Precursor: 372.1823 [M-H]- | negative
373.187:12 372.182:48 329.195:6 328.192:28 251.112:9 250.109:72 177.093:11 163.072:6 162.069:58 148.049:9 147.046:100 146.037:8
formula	C21H27NO5
precursor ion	C21H26NO5-
fragments	328.192 C20H26NO3-; 250.109 C13H16NO4-; 177.093 C11H13O2-; 162.069 C10H10O2-; 147.046 C9H7O2-
smiles	COc1cc2c(cc1OC)C(CC(=O)O)N(C(=O)CC1C=CCCC1)CC2
instrument	Bruker timsTOF Pro 2
collision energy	20/40/60 eV combined
ccs	196.8
